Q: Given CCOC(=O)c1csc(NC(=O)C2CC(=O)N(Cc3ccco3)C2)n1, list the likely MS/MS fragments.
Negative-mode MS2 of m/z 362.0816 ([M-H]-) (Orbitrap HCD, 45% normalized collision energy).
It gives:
(41.9979,9%); (57.9750,85%); (65.0138,6%); (70.9828,9%); (71.9906,16%); (81.9748,6%); (96.9857,49%); (97.9698,9%); (98.0238,20%); (124.9804,27%); (141.9830,10%); (142.9908,4%); (144.0114,8%); (170.0143,10%); (171.0220,100%); (178.0494,10%); (207.0759,11%); (232.0712,18%); (256.0712,6%); (362.0796,5%)
